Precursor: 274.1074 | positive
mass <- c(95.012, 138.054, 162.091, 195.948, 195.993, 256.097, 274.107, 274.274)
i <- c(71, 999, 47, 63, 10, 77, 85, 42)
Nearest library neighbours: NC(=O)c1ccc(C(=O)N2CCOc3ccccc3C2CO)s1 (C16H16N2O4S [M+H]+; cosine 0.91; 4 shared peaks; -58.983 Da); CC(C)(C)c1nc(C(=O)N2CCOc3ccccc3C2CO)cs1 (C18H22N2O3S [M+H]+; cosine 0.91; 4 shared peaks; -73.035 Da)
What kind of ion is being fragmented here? [M+H]+
Which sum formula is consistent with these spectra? C15H15NO4
Fragmentation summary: 256.097 C15H14NO3+, 138.054 C7H8NO2+, 95.012 C5H3O2+
Elucidated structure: O=C(c1ccoc1)N1CCOc2ccccc2C1CO
MS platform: Orbitrap ID-X
CE: NCE 15%
